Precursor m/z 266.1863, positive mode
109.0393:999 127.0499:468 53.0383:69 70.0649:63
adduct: [M+H]+
formula: C14H23N3O2
fragments: 109.0393 C5H5N2O+; 70.0649 C4H8N+; 53.0383 C4H5+
smiles: CCC(CC)n1nc(C(=O)N2CC(C)(O)C2)cc1C
instrument: Orbitrap ID-X
collision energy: 60% (normalized)
